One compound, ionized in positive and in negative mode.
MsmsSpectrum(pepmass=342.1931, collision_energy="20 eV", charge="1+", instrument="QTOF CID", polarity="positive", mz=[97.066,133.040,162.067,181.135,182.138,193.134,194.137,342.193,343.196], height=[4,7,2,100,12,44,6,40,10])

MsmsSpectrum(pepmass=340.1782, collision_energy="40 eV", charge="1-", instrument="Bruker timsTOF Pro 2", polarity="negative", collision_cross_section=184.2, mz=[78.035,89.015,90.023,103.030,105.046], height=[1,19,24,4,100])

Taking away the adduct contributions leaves 341.1858 from 342.1931 as [M+H]+; 341.1855 from 340.1782 as [M-H]-.
Formula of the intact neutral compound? C18H23N5O2
Fragment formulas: from the [M-H]- precursor, 105.046 C6H5N2-, 103.030 C6H3N2-, 90.023 C5H2N2-, 89.015 C5HN2-
Identify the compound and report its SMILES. CCn1nccc1C1OCCCC1CNC(=O)c1ccc(C#N)n1C
